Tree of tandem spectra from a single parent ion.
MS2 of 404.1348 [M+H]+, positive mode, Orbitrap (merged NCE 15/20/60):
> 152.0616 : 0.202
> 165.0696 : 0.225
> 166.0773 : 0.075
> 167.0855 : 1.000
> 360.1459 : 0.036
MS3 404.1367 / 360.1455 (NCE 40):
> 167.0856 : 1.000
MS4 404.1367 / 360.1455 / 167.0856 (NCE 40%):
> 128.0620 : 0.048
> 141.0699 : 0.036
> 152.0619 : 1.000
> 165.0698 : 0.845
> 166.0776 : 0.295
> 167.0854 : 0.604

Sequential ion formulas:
C21H18N5O4+, minus CO2 gives C20H18N5O2+, minus C7H7N5O2 gives C13H11+
{"formula": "C21H17N5O4", "smiles": "O=C(O)Cn1cnc2c(NC(=O)OC(c3ccccc3)c3ccccc3)ncnc21"}
